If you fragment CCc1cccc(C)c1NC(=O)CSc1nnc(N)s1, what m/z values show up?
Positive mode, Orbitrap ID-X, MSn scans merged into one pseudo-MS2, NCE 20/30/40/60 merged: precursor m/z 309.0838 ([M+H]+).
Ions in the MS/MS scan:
[x = 43.029 RelativeIntensity = 16, x = 44.013 RelativeIntensity = 17 label = CH2NO+, x = 55.029 RelativeIntensity = 26, x = 58.995 RelativeIntensity = 2 label = C2H3S+, x = 59.990 RelativeIntensity = 15 label = CH2NS+, x = 70.040 RelativeIntensity = 16, x = 98.035 RelativeIntensity = 36, x = 145.984 RelativeIntensity = 10 label = C3H4N3S2+, x = 173.979 RelativeIntensity = 100 label = C4H4N3OS2+, x = 174.091 RelativeIntensity = 2 label = C11H12NO+, x = 291.074 RelativeIntensity = 3 label = C13H15N4S2+, x = 309.084 RelativeIntensity = 4 label = C13H17N4OS2+]
